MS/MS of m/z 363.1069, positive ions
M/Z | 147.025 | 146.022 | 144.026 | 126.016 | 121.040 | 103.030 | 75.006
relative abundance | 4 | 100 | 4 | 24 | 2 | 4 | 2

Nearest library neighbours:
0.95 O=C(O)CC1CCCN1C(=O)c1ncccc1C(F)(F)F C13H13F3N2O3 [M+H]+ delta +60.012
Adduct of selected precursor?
[M+H]+
Neutral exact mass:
362.0991
Possible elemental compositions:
C17H13F3N4O2 (+1.6 ppm), C11H18N6O6S (-3.4 ppm), C13H22Cl2F2N2O3 (+5.7 ppm); 121 CHNOPSFCl formulas within 10 ppm
So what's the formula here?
C17H13F3N4O2
Write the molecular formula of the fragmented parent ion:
C17H14F3N4O2+
Main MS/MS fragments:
146.022 C6H3F3N+, 103.030 C6H3N2+
Predicted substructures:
amide, nitrile, pyridine, pyrrolidine, trifluoromethyl
Predicted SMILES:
N#Cc1ccc(OC2CCN(C(=O)c3cccc(C(F)(F)F)n3)C2)nc1
Which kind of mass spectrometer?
Bruker timsTOF Pro 2
Collision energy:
60 eV
CCS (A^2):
183.0
